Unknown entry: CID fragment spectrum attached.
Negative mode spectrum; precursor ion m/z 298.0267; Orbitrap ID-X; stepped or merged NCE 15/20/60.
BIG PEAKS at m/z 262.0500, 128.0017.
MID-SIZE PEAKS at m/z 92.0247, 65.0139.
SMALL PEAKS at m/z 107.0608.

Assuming [M+Cl]-, what neutral mass results? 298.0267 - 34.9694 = 263.0573 Da.
Accurate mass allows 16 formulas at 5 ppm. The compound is C11H10ClN5O (-0.3 ppm, 9 rings plus double bonds).
Major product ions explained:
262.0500 C11H9ClN5O-, loss of hydrogen chloride (ClH)
128.0017 C4H3ClN3-, loss of C7H7ClN2O
92.0247 C4H2N3-, loss of C7H8Cl2N2O
Fragmentation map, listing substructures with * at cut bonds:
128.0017 *Nc1cncc(Cl)n1
92.0247 *Nc1cncc(*)n1
It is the C11H10ClN5O compound drawn as Cc1ccc(NC(=O)Nc2cncc(Cl)n2)cn1.
